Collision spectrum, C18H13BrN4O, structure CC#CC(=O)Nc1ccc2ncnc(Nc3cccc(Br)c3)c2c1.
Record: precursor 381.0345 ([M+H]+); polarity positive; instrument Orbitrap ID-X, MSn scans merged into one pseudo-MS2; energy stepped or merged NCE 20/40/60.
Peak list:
65.0386	19
67.0177	6 C4H3O+
92.0494	23 C6H6N+
206.0714	10
219.0792	19
220.0872	7 C14H10N3+
233.0823	9 C14H9N4+
234.0901	7
235.0980	14 C14H11N4+
236.0819	57
237.0898	6
245.0822	12 C15H9N4+
261.0771	95 C15H9N4O+
262.0850	17 C15H10N4O+
273.1139	11 C17H13N4+
287.0931	14 C17H11N4O+
301.1086	27 C18H13N4O+
313.0085	16 C14H10BrN4+
341.0032	11 C15H10BrN4O+
381.0344	100 C18H14BrN4O+
